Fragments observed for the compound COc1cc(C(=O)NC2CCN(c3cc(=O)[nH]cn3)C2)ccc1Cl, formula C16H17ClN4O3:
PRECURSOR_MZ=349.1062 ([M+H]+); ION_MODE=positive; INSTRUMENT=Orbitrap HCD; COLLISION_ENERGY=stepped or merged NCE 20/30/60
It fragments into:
{77.0383, 3}
{95.0489, 11}
{113.0150, 3}
{125.9865, 8}
{129.0100, 4}
{139.0056, 4}
{159.0206, 20}
{164.0818, 7}
{169.0051, 100}
{349.1055, 22}
